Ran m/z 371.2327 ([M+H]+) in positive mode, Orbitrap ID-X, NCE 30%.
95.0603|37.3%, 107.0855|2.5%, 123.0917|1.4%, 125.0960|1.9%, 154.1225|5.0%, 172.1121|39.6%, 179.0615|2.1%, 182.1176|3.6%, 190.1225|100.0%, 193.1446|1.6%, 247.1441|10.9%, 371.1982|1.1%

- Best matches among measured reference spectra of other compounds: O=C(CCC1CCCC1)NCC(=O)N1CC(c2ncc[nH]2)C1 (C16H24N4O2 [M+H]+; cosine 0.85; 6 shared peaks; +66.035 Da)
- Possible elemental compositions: C12H28F2N8O3 (+0.5 ppm), C22H30N2O3 (-0.6 ppm), C15H30N8OS (-2.4 ppm), C15H36ClN4O2P (-2.7 ppm), C15H27FN8O2 (+3.6 ppm); 20 CHNOPSFCl formulas within 5 ppm
- Give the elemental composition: C22H30N2O3
- Which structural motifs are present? amide, benzene ring, piperidine
- Resolved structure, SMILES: O=C(CCC1CCCC1)NCC(=O)N1CCCC2(C1)OCc1ccccc12
